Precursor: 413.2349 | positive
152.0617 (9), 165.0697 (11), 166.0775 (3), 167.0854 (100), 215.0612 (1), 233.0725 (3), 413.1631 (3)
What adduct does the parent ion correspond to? [M+H]+
Which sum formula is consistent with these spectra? C26H28N4O
Which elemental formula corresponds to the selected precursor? C26H29N4O+
Which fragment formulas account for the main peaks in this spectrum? 167.0854 C13H11+; 166.0775 C13H10+; 165.0697 C13H9+
Annotation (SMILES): Cc1cc(C(=O)N2CCN(C(c3ccccc3)c3ccccc3)CC2)nc(C2CC2)n1
Which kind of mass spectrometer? Orbitrap ID-X
Energy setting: NCE 15/20/60 merged
